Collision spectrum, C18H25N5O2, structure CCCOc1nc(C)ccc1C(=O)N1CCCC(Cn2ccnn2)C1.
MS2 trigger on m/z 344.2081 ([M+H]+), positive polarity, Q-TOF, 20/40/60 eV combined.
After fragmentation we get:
80.050 7 C5H6N+
108.045 12 C6H6NO+
136.040 100 C7H6NO2+
167.130 8 C8H15N4+
178.087 48 C10H12NO2+
233.129 7 C13H17N2O2+
302.162 9 C15H20N5O2+
344.209 9 C18H26N5O2+
